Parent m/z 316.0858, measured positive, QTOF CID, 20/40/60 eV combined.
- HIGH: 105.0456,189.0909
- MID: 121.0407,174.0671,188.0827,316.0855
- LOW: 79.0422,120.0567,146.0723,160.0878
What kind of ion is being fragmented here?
[M+H]+
Which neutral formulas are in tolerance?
C9H16F2N3O5P (-3.3 ppm), C16H14ClN3O2 (+3.4 ppm), C7H15F5N3O3P (+4.5 ppm), C13H15ClF5N (-8.9 ppm); 54 CHNOPSFCl formulas within 10 ppm
What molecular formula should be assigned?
C16H14ClN3O2
Major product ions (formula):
188.0827 C10H10N3O+; 174.0671 C9H8N3O+; 160.0878 C9H10N3+
Precursor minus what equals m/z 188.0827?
C6H5ClO
Please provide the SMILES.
c1cc(-c2noc(C(C)(C)Oc3ccc(Cl)cc3)n2)ccn1
